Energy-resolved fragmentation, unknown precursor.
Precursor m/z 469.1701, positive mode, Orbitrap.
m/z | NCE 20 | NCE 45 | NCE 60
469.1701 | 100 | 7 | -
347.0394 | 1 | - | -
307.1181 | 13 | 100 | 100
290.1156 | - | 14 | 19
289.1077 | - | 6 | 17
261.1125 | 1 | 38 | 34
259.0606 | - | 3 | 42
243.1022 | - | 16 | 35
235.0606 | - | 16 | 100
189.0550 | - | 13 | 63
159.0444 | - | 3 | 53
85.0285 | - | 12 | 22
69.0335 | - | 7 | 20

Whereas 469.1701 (C22H29O11+) is the most intense fragment under gentle conditions, 235.0606 (C12H11O5+) prevails under harsh ones.
adduct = [M+H]+
fragments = 307.1181 C16H19O6+; 290.1156 C16H18O5+; 289.1077 C16H17O5+; 261.1125 C15H17O4+; 259.0606 C14H11O5+; 243.1022 C15H15O3+; 235.0606 C12H11O5+; 189.0550 C11H9O3+
formula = C22H28O11
class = Benzopyrans / 1-benzopyrans
smiles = COc1c2c(cc3oc(COC4OC(CO)C(O)C(O)C4O)cc(=O)c13)OC(C(C)(C)O)C2
name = Prim-O-glucosylcimifugin
main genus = Saposhnikovia
